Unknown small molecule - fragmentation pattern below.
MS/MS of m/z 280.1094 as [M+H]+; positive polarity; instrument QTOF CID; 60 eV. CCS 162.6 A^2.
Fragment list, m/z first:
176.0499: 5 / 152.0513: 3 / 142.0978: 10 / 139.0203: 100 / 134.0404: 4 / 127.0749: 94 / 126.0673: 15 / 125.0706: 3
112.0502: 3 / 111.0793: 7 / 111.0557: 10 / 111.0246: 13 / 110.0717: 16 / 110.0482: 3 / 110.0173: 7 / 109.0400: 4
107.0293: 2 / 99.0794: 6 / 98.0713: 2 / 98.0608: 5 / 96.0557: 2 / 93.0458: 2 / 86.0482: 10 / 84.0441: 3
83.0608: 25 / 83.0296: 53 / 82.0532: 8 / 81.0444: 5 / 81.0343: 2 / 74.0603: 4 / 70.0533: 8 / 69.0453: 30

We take [M+H]+, so the intact neutral weighs 280.1094 - 1.0073 = 279.1021 Da.
Accurate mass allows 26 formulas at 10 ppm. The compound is C13H14FN3O3 (+0.7 ppm, 8 rings plus double bonds).
Peak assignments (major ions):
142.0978 C6H12N3O+, loss of C7H3FO2
139.0203 C7H4FO2+, loss of C6H11N3O
111.0557 C5H7N2O+, loss of C8H8FNO2
111.0246 C6H4FO+, loss of C7H11N3O2
110.0717 C5H8N3+, loss of C8H7FO3
83.0608 C4H7N2+, loss of C9H8FNO3
83.0296 C5H4F+, loss of C8H11N3O3
Rough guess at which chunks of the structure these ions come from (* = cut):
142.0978 *Nc1c(C)nn(C)c1OC
139.0203 *C(=O)c1c(O)cccc1F
111.0246 *c1c(O)cccc1F
110.0717 *Nc1c(C)nn(C)c1*
This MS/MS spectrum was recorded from COc1c(NC(=O)c2c(O)cccc2F)c(C)nn1C, which has the formula C13H14FN3O3.
